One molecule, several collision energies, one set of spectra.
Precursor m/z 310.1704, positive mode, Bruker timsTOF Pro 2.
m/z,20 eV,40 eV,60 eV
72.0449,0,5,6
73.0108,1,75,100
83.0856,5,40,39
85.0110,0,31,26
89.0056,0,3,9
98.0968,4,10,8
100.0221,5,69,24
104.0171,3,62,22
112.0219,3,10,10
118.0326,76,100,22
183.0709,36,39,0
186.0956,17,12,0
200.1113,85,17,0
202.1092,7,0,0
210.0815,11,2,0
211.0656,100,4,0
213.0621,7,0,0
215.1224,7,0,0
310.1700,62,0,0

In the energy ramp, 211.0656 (C8H11N4OS+) starts as the base peak and 73.0108 (C3H5S+) ends as it.
{"adduct": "[M+H]+", "formula": "C14H23N5OS", "smiles": "C1CCCC(NC(=O)C(C)SCc2nnnn2C2CC2)C1"}
